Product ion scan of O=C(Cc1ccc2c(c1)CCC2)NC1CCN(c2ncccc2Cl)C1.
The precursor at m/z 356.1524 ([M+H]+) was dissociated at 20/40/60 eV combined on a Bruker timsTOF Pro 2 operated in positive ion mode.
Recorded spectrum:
MZ | RA [%] | ion
:--- | :--- | :---
356.1532 | 100 | C20H23ClN3O+
131.0861 | 59 | C10H11+
181.0534 | 38 | C9H10ClN2+
141.0220 | 19 | C6H6ClN2+
198.0800 | 17 | C9H13ClN3+
91.0548 | 11 | C7H7+
111.9954 | 8 | C5H3ClN+
153.0221 | 7 | C7H6ClN2+
Ion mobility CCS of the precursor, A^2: 188.7
